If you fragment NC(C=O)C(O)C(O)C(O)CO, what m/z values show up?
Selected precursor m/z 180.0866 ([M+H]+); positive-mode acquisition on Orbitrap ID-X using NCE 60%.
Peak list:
strong (>30%): 44.049 [C2H6N+] 56.049 [C3H6N+] 60.044 [C2H6NO+] 72.044 [C3H6NO+]
medium (5-30%): 42.034 [C2H4N+] 43.018 [C2H3O+] 45.033 [C2H5O+] 57.033 [C3H5O+] 68.049 [C4H6N+] 69.033 [C4H5O+] 70.065 84.044 [C4H6NO+]
